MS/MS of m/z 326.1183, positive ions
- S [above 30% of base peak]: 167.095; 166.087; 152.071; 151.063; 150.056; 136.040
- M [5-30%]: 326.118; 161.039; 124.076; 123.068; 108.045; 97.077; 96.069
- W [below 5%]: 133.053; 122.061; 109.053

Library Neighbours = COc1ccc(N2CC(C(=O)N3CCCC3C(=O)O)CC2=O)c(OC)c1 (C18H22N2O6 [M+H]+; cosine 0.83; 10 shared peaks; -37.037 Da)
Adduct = [M+H]+
Formula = C14H19N3O4S
Fragments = 167.095 C9H13NO2+; 166.087 C9H12NO2+; 152.071 C8H10NO2+; 151.063 C8H9NO2+; 150.056 C8H8NO2+; 124.076 C7H10NO+; 123.068 C7H9NO+; 97.077 C5H9N2+
Smiles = COc1ccc(N(C)S(=O)(=O)c2c(C)n[nH]c2C)c(OC)c1
Instrument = Bruker timsTOF Pro 2
Collision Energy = stepped 20/40/60 eV
Ccs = 171.9
